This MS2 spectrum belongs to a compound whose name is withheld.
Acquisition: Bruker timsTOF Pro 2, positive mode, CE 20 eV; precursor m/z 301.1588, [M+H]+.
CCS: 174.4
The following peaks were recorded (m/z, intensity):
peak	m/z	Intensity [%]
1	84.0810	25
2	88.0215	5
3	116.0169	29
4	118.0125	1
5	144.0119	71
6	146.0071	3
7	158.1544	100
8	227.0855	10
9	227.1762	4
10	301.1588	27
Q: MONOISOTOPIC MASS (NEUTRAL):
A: 300.1508
Q: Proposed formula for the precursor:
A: C14H25N2O3S+
Q: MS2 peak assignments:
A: 158.1544 C9H20NO+, 144.0119 C5H6NO2S+, 116.0169 C4H6NOS+
Q: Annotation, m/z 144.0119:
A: C5H6NO2S+
Q: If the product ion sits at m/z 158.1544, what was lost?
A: C5H5NO2S
Q: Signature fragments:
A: 84.0810 = tetrahydropyridinium (piperidine type)
Q: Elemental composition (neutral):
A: C14H24N2O3S
Q: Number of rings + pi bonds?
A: 4
Q: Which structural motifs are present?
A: amide, lactam, thioether, piperidine
Q: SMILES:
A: CC(C)COC1CCN(C(=O)CN2CSCC2=O)CC1
